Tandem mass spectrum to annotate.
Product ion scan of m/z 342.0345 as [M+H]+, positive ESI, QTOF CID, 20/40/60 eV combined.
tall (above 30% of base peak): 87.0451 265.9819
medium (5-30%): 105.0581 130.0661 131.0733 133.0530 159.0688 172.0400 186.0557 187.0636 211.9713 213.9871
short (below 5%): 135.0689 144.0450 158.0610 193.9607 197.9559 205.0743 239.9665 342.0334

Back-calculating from [M+H]+, 342.0345 - 1.0073 yields a neutral mass of 341.0272 Da.
The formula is C14H16BrNO4 (+2.8 ppm, RDBE 7).
The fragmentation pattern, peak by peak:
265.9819 C11H9BrNO2+, loss of C3H8O2
211.9713 C8H7BrNO+, loss of C6H10O3
187.0636 C11H9NO2+, loss of C3H8BrO2
186.0557 C11H8NO2+, loss of C3H9BrO2
172.0400 C10H6NO2+, loss of C4H11BrO2
159.0688 C10H9NO+, loss of C4H8BrO3
87.0451 C4H7O2+, loss of C10H10BrNO2
Cleavage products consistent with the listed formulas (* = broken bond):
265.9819 *C(*)CC(=O)N1CCOc2ccc(Br)cc21
211.9713 *N1CCOc2ccc(Br)cc21
172.0400 *CC(=O)N1CCOc2ccc(*)cc21
87.0451 *C1OCCCO1
Identity: 1-(6-bromo-3,4-dihydro-2H-1,4-benzoxazin-4-yl)-2-(1,3-dioxan-2-yl)ethan-1-one, C14H16BrNO4, structure O=C(CC1OCCCO1)N1CCOc2ccc(Br)cc21.
